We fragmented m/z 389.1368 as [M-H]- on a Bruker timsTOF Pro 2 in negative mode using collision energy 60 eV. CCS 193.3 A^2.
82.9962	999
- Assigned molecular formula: C20H26N2O2S2
- What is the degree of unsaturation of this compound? 9
- Record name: N-{[1,3,3-trimethyl-5-(thiophene-2-amido)cyclohexyl]methyl}thiophene-2-carboxamide
- Structure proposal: CC1(C)CC(NC(=O)c2cccs2)CC(C)(CNC(=O)c2cccs2)C1
